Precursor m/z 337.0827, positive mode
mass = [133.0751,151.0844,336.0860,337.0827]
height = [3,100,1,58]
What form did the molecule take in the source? [M+Na]+
Candidate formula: C13H18N2O5S
Assign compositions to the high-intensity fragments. 151.0844 C6H12N2NaO+
Molecular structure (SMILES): COc1cccc(O)c1S(=O)(=O)NCCN1CCCC1=O
Instrument: Bruker timsTOF Pro 2
Which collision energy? 20 eV
CCS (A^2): 174.4
